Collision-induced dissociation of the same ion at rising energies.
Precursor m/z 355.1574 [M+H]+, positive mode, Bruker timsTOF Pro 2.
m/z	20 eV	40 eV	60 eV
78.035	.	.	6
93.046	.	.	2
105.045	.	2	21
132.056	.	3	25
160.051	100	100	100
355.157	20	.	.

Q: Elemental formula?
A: C19H19FN4O2
Q: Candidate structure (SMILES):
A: Cc1ccn2ncc(C(=O)N3CCC(Oc4ccc(F)cc4)CC3)c2n1
